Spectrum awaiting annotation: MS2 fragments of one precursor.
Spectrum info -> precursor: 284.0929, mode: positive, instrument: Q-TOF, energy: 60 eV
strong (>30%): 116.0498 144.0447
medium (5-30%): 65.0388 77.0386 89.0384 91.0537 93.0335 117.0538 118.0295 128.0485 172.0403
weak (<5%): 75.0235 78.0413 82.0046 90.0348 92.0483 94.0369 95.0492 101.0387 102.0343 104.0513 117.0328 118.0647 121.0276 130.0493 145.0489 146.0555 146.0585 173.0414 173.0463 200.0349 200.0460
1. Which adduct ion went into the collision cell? [M+H]+
2. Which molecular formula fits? C16H13NO4
3. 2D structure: C12C=CC(C1)C1C(=O)N(c3cccc(C(=O)O)c3)C(=O)C21
